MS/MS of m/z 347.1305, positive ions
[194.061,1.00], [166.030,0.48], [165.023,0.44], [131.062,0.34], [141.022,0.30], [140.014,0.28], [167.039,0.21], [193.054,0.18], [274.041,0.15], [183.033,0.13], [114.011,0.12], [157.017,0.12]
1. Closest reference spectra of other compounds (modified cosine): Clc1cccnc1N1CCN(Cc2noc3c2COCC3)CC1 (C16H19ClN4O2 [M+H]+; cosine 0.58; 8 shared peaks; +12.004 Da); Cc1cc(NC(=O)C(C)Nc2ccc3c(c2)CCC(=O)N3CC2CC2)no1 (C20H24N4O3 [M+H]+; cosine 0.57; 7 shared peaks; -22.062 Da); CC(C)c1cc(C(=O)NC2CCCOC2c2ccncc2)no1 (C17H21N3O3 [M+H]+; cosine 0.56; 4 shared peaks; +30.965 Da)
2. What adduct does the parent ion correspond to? [M+H]+
3. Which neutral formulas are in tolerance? C14H23ClN4O2S (+0.6 ppm), C22H19ClN2 (-1.3 ppm), C12H28ClN2O3PS (-4.2 ppm), C11H22Cl2F2N6 (-5.4 ppm), C18H25Cl2FO (-9.9 ppm); 84 CHNOPSFCl formulas within 10 ppm
4. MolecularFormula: C14H23ClN4O2S
5. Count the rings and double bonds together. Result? 5
6. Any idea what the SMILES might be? CCNc1ncc(S(=O)(=O)N2CCCC(N(C)C)C2)cc1Cl
7. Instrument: Bruker timsTOF Pro 2
8. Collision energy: 60 eV
9. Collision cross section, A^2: 182.7
